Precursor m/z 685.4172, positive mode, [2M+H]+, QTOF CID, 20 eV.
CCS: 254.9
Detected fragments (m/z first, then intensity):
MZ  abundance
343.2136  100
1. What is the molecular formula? C19H26N4O2
2. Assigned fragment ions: 343.2136 C19H27N4O2+
